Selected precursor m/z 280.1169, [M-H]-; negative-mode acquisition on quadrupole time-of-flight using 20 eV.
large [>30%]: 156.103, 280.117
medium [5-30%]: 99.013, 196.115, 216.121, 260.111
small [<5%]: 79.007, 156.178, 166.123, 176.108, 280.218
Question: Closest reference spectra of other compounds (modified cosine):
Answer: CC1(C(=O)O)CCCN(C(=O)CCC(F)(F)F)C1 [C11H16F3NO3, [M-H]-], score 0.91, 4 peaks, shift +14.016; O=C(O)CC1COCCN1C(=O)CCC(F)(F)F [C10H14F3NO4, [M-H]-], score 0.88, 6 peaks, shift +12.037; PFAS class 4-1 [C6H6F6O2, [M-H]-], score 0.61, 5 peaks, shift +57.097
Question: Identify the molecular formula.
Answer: C12H18F3NO3
Question: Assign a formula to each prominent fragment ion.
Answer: 260.111 C12H16F2NO3-, 216.121 C11H16F2NO-, 156.103 C8H14NO2-
Question: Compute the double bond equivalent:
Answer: 3
Question: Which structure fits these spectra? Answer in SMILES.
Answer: CC1CCC(NC(=O)CCC(F)(F)F)(C(=O)O)CC1
